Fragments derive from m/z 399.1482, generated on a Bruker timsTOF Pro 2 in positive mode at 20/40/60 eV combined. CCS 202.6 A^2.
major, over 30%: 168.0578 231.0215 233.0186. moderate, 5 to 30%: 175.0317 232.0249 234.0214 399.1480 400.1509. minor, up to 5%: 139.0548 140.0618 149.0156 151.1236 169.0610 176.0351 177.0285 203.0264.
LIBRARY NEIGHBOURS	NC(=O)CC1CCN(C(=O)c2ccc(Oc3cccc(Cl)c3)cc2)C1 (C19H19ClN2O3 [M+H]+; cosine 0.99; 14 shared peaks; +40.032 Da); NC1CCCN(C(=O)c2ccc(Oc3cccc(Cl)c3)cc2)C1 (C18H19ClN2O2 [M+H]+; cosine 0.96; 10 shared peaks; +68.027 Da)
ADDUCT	[M+H]+
NEUTRAL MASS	398.1397
FORMULA	C22H23ClN2O3
FRAGMENTS	231.0215 C13H8ClO2+; 175.0317 C11H8Cl+; 151.1236 C9H15N2+
SMILES	Clc1cccc(Oc2ccc(C(=O)N3CCC(N4CCCC4=O)CC3)cc2)c1
